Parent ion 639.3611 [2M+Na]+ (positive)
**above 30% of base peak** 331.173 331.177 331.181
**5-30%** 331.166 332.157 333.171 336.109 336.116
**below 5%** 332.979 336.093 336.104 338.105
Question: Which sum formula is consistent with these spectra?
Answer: C15H24N4O3
Question: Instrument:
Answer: Bruker timsTOF Pro 2
Question: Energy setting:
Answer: 20 eV
Question: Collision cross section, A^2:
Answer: 243.9
